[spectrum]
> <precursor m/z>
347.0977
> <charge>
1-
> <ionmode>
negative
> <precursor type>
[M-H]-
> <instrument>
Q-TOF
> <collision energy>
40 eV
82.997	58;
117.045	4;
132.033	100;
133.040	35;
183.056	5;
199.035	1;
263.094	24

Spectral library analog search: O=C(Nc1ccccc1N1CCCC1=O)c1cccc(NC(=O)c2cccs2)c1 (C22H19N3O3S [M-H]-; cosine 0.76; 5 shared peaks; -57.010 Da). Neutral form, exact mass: 348.1045. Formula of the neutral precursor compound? C19H16N4OS. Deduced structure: O=C(Nc1ccccc1NCc1cn2ccccc2n1)c1cccs1.
